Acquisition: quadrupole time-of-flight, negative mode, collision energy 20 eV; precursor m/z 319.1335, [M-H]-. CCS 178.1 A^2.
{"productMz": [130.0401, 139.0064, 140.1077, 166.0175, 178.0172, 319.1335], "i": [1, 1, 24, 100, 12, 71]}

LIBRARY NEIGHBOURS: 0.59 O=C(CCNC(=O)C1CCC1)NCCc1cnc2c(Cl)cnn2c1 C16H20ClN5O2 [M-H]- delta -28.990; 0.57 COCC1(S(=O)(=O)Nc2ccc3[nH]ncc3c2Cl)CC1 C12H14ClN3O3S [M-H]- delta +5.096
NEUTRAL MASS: 320.1404
FORMULA: C16H21ClN4O
FRAGMENTS: 178.0172 C8H5ClN3-, 166.0175 C7H5ClN3-, 140.1077 C8H14NO-
SMILES: CC(C)(C(=O)NCCc1cnc2c(Cl)cnn2c1)C1CCC1
